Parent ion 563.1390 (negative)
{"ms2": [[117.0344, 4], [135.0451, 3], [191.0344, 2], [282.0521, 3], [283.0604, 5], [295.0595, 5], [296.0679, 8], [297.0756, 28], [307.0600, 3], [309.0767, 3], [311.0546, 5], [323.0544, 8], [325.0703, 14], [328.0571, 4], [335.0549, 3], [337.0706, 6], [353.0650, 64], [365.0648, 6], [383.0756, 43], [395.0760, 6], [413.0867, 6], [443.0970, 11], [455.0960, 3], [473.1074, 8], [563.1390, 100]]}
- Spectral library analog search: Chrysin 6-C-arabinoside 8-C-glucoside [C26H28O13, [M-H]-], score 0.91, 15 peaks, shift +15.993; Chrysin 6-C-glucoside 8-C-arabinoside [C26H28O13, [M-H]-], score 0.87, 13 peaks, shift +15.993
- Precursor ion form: [M-H]-
- Exact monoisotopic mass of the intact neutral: 564.1479
- Top-ranked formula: C26H28O14
- Assign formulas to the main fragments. 383.0756 C20H15O8-, 353.0650 C19H13O7-, 297.0756 C17H13O5-
- What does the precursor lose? C6H12O6 (a hexose) to 383.0756
- Natural-product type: Shikimates and Phenylpropanoids; Flavonoids; Flavones
- Write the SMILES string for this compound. O=c1cc(-c2ccc(O)cc2)oc2c(C3OCC(O)C(O)C3O)c(O)c(C3OC(CO)C(O)C(O)C3O)c(O)c12
- What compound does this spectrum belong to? Schaftoside
- Reported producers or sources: Passiflora incarnata, Vitex polygama, Vitex lucens, Viola philippica and 39 more
- Instrument: Orbitrap ID-X, MSn scans merged into one pseudo-MS2
- Collision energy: NCE 20/40/45/60 merged
